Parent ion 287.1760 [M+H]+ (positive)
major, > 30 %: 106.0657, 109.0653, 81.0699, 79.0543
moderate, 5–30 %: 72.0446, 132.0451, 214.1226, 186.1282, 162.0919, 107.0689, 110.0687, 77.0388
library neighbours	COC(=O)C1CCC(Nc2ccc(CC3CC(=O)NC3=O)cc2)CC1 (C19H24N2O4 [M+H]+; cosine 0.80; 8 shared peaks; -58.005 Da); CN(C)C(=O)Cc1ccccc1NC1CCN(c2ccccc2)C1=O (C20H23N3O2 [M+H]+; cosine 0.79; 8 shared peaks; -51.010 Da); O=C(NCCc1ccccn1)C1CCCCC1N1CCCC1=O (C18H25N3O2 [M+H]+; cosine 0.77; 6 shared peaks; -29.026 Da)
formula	C17H22N2O2
smiles	CN(C)C(=O)Cc1ccc(NC(=O)C2C3CCCC32)cc1
name	N-{4-[(dimethylcarbamoyl)methyl]phenyl}bicyclo[3.1.0]hexane-6-carboxamide
instrument	Bruker timsTOF Pro 2
collision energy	40 eV
ccs	182.1
